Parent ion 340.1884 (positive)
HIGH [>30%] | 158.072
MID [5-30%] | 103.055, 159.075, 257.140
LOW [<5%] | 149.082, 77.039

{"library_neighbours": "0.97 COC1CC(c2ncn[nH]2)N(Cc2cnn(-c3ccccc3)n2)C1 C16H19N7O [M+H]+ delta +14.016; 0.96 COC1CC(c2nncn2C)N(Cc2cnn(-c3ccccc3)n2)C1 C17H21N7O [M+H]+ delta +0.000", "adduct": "[M+H]+", "neutral_mass": "339.1808", "candidate_formulas": "C17H21N7O (+1.1 ppm), C14H22FN7O2 (-2.3 ppm), C10H26N7O4P (+8.1 ppm); 33 CHNOPSFCl formulas within 10 ppm", "formula": "C17H21N7O", "diagnostic_ions": "77.039 = phenyl", "smiles": "C1C(OC)CC(c2nc(C)n[nH]2)N1Cc1cnn(-c2ccccc2)n1", "instrument": "Bruker timsTOF Pro 2", "collision_energy": "40 eV", "ccs": "182.6"}
